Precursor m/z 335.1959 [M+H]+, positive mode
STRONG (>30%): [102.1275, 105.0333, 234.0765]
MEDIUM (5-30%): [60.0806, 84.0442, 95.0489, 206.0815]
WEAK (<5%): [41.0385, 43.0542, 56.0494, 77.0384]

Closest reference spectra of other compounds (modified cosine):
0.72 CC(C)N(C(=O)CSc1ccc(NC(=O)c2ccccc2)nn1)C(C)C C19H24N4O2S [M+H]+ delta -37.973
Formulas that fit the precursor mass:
C13H27ClN6O2 (+0.7 ppm), C16H28F2N2OS (-1.2 ppm), C18H26N2O4 (-1.9 ppm), C18H32ClFS (-3.3 ppm), C9H25F3N8S (+3.4 ppm); 12 CHNOPSFCl formulas within 5 ppm
Which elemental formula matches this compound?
C18H26N2O4
Give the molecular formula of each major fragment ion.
234.0765 C12H12NO4+; 206.0815 C11H12NO3+; 105.0333 C7H5O+; 102.1275 C6H16N+; 84.0442 C4H6NO+
Molecule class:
Carboxylic acids and derivatives / Amino acids, peptides, and analogues
Library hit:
proglumide
2D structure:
c1cccc(C(=O)NC(CCC(=O)O)C(=O)N(CCC)CCC)c1
Which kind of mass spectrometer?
Orbitrap ID-X
Which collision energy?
NCE 15/20/60 merged
